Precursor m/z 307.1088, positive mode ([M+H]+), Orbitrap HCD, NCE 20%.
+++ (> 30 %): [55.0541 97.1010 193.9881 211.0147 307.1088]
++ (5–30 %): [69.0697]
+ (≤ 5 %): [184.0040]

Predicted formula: C13H17F3N2OS
What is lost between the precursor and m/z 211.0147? C7H12
Identify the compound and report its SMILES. CCC1(CNC(=O)Cc2nc(C(F)(F)F)cs2)CCC1
